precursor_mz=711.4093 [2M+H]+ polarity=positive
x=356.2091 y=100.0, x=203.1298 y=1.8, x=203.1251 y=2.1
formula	C19H25N5O2
smiles	C1CCCN(c2ccc(-c3noc(C4CCN(C(=O)CC)C4)n3)cn2)C1
name	1-(3-{3-[6-(piperidin-1-yl)pyridin-3-yl]-1,2,4-oxadiazol-5-yl}pyrrolidin-1-yl)propan-1-one
instrument	Bruker timsTOF Pro 2
collision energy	40 eV
ccs	257.7
